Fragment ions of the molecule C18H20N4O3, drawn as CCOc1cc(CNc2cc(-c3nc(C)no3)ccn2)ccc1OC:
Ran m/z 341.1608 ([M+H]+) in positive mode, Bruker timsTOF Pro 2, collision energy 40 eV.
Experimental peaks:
[94.042, 0.03] [106.053, 0.04](C6H6N2+) [122.037, 0.11] [133.040, 0.03] [137.060, 0.86](C8H9O2+) [165.092, 1.00](C10H13O2+) [189.078, 0.17](C9H9N4O+)
Ion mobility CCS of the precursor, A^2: 187.3
